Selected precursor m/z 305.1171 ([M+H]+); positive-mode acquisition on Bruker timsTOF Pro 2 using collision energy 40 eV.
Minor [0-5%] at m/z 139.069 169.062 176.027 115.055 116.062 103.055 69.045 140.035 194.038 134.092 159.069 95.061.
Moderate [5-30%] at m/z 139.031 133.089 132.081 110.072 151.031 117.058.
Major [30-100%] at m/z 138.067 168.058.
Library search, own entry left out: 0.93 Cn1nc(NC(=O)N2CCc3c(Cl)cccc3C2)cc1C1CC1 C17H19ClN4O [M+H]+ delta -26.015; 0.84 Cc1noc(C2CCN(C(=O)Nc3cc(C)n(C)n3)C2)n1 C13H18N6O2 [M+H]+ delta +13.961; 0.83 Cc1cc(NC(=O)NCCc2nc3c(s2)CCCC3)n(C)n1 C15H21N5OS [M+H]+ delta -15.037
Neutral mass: 304.1091
What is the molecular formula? C15H17ClN4O
What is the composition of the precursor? C15H18ClN4O+
Fragmentation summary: 168.058 C9H11ClN+, 139.031 C8H8Cl+, 138.067 C6H8N3O+
Rings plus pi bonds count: 9
Putative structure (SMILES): Cc1cc(NC(=O)N2CCc3ccc(Cl)cc3C2)nn1C
